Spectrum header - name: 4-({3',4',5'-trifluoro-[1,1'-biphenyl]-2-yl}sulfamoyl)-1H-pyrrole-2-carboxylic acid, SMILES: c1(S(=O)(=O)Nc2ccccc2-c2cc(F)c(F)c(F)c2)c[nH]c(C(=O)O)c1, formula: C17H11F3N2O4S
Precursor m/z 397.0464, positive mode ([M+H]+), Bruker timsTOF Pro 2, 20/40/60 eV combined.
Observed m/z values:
**intense (above 30% of base peak)** 223.061
**moderate (5-30%)** 155.975; 222.052; 173.987; 203.055; 204.062
**faint (below 5%)** 202.046; 92.013
